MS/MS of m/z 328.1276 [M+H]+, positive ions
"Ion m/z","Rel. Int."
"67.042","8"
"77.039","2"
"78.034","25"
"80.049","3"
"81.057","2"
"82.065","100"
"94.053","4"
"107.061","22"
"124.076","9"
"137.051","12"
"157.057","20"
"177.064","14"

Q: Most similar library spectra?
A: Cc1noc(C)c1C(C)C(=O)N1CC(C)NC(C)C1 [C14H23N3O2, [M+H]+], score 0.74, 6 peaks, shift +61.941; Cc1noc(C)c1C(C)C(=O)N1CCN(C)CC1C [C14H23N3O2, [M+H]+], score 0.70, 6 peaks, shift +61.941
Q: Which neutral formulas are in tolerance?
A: C12H18ClN7O2 (-2.2 ppm), C15H16F3N3O2 (+2.6 ppm), C13H13N9O2 (+3.4 ppm), C12H20F3N3O2S (-7.7 ppm), C10H14F5N7 (-8.4 ppm); 52 CHNOPSFCl formulas within 10 ppm
Q: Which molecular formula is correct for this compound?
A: C15H16F3N3O2
Q: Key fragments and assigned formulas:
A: 107.061 C6H7N2+; 82.065 C5H8N+; 78.034 C5H4N+
Q: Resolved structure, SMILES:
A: n1oc(C)c(C(C)C(=O)N(CC(F)(F)F)c2ccccn2)c1C
Q: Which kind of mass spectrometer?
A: Bruker timsTOF Pro 2
Q: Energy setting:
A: 60 eV
Q: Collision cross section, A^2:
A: 167.7
